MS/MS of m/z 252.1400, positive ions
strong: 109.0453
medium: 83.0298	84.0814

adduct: [M+H]+
neutral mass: 251.1322
candidate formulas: C14H18FNO2 (+2.3 ppm), C11H19F2NO3 (-2.3 ppm), C9H21N3O3S (+9.4 ppm); 8 CHNOPSFCl formulas within 10 ppm
formula: C14H18FNO2
diagnostic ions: 109.0453 = fluorobenzyl
rdbe: 6
smiles: COCC1CCC1NC(=O)Cc1cccc(F)c1
instrument: Bruker timsTOF Pro 2
collision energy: 40 eV
